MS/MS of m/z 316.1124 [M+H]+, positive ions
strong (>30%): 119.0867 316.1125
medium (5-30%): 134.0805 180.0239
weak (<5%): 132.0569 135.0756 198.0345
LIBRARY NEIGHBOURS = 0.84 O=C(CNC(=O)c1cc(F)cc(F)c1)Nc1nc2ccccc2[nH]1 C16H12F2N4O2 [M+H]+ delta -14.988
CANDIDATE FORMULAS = C16H17N3O2S (+3.1 ppm), C10H19F2N3O4S (-4.2 ppm), C13H21ClF3NS (+5.0 ppm), C9H18FN3O8 (-8.5 ppm); 48 CHNOPSFCl formulas within 10 ppm
FORMULA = C16H17N3O2S
FRAGMENTS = 180.0239 C7H6N3OS+, 119.0867 C9H11+
SMILES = c1ncc(CNS(=O)(=O)Cc2ccc(C)c(C)c2)cc1C#N
INSTRUMENT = Bruker timsTOF Pro 2
COLLISION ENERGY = 20 eV
CCS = 173.3
